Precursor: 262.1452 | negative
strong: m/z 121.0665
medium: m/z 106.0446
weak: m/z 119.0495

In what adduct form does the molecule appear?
[M-H]-
Identify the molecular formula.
C15H21NO3
Peak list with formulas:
121.0665 C8H9O-
functional_groups:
carboxylic acid, tertiary amine, benzene ring, pyrrolidine
SMILES:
Cc1ccc(C)c(OCCN2CCC(C(=O)O)C2)c1
MS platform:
Bruker timsTOF Pro 2
CE:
60 eV
CCS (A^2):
168.3
